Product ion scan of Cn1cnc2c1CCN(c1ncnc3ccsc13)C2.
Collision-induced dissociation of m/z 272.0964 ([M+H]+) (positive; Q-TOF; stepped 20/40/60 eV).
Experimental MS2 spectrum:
164.0287:100 / 272.0970:52 / 135.0018:31 / 109.0766:22 / 137.0176:7 /
121.0767:7 / 110.0064:4 / 107.9909:3
CCS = 161.5
